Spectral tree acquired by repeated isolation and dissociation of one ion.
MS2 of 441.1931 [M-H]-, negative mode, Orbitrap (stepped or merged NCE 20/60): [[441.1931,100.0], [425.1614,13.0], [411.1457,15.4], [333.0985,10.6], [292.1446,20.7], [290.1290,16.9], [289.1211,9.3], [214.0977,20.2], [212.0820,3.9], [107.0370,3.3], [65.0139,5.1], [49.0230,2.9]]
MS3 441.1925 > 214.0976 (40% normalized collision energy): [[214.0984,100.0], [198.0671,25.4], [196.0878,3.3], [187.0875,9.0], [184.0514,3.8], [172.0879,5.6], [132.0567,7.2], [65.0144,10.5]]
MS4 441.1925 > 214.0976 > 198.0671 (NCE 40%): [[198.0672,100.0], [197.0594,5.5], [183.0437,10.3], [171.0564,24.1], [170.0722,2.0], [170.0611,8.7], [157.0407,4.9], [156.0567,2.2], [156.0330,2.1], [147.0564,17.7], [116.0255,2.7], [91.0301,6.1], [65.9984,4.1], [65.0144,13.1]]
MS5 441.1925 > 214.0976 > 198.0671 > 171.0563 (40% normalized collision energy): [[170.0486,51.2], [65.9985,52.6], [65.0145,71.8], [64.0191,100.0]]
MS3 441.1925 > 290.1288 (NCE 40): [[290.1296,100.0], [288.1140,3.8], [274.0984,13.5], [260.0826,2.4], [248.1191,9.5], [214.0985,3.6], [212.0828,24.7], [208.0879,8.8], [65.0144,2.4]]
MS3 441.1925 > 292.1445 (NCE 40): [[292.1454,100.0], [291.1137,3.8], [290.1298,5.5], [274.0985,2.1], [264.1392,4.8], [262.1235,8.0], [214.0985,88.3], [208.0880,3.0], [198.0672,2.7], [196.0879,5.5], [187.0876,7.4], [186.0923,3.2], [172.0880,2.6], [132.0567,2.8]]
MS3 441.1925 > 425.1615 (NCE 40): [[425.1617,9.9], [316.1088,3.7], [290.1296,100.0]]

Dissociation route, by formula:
C26H25N4O3- -(C14H13NO2)-> C12H12N3O- -(CH4)-> C11H8N3O- -(CHN)-> C10H7N2O-
C26H25N4O3- -(C8H9NO2)-> C18H16N3O-
C26H25N4O3- -(C8H7NO2)-> C18H18N3O-
C26H25N4O3- -(CH4)-> C25H21N4O3-
1. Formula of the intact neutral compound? C26H26N4O3
2. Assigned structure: COc1cccc(NC(=O)c2cnn3c2NC2=C(C(=O)CC(C)(C)C2)C3c2ccccc2)c1
